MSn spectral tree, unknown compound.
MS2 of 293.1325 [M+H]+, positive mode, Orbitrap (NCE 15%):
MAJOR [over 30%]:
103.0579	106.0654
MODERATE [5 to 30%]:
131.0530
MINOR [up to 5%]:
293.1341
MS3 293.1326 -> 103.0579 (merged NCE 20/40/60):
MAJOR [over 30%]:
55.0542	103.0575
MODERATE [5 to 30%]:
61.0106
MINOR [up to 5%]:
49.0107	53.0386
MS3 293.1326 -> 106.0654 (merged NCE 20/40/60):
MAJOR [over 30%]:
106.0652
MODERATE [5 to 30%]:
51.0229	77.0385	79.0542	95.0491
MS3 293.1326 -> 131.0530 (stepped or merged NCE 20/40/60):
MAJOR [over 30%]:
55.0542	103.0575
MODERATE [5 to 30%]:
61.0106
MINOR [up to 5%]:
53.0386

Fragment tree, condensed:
C15H21N2O2S+ -(C10H10N2O2)-> C5H11S+
C15H21N2O2S+ -(C8H13NO2S)-> C7H8N+
C15H21N2O2S+ -(C9H10N2O)-> C6H11OS+
- What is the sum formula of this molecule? C15H20N2O2S
- Enter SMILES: CSCC(C)(C)C(=O)N1CC(=O)Nc2ccccc2C1
